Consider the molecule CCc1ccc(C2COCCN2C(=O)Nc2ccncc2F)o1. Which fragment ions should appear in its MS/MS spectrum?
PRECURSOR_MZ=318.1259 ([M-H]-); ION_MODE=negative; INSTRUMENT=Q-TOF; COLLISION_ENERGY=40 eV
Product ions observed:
>30%: [111.0362	180.1020]
5-30%: [82.0648	93.0334	109.0660	150.0908]
CCS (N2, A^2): 179.4
